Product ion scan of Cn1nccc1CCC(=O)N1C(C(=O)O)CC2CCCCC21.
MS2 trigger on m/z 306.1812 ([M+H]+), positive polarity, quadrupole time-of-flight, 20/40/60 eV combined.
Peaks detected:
strong (>30%): 124.112 306.182
medium (5-30%): 95.061 170.118 260.177
weak (<5%): 81.070 109.077 137.071 155.082
